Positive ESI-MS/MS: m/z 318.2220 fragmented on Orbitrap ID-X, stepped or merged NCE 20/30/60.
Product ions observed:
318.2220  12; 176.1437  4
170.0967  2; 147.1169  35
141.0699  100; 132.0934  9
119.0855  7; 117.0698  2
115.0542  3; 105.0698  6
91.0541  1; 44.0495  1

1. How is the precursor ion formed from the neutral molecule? [M+H]+
2. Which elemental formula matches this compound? C23H27N
3. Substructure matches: tertiary amine, benzene ring
4. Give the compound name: butenafine
5. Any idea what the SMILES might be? CN(Cc1ccc(C(C)(C)C)cc1)Cc1cccc2ccccc12
